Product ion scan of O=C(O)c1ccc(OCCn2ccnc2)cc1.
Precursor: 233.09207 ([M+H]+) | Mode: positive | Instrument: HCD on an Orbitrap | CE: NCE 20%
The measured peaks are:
68.03702: 3 [C3H4N2+]; 69.04482: 4 [C3H5N2+]; 95.06055: 3 [C5H7N2+]; 96.06834: 14 [C5H8N2+]; 233.09276: 100 [C12H13N2O3+]
